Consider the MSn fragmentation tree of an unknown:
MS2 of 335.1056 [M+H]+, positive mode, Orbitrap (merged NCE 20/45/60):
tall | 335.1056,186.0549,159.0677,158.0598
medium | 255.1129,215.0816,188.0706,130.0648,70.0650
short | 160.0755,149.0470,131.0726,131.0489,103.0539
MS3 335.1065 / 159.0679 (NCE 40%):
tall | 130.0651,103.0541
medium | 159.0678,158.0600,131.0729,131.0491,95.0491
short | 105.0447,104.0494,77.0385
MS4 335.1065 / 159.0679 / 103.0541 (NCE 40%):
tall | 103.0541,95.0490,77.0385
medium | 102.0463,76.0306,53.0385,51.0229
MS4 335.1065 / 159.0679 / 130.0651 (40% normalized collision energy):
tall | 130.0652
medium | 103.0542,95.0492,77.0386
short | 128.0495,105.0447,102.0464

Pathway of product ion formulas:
C16H19N2O4S+, minus C6H10NO3S gives C10H9NO+, minus CHO gives C9H8N+
Q: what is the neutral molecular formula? C16H18N2O4S. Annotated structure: Cc1nc(-c2ccco2)ccc1C(=O)N1CCC(S(C)(=O)=O)C1.
